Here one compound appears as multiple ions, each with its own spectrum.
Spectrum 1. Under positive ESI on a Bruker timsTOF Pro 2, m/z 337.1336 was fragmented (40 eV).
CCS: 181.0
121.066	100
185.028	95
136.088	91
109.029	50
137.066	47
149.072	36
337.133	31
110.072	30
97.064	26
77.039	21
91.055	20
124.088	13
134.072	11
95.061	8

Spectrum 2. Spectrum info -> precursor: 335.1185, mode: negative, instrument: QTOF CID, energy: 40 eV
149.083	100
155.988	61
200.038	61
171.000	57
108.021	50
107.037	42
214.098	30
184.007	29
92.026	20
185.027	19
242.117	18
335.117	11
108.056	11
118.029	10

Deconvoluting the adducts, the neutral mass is 336.1263 from 337.1336 as [M+H]+, 336.1258 from 335.1185 as [M-H]-.
1. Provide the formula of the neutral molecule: C15H20N4O3S
2. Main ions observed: from the [M+H]+ precursor, 185.028 C8H9O3S+, 136.088 C7H10N3+, 121.066 C8H9O+, 110.072 C5H8N3+, 77.039 C6H5+
3. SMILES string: c1cc(OCC)ccc1S(=O)(=O)NC1CCc2nnc(C)n2C1
